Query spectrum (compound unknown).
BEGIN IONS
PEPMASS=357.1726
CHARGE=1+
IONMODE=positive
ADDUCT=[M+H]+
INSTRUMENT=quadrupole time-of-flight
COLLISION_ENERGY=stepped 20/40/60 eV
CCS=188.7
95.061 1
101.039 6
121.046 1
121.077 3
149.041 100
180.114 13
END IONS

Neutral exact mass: 356.1649. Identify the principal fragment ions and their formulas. 149.041 C9H6FO+. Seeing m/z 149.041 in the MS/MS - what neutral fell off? C10H16N4O. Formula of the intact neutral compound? C19H21FN4O2. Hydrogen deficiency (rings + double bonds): 11. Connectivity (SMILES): CN1C(=O)CC(CNCc2cc3cc(F)ccc3o2)C1c1cnn(C)c1.
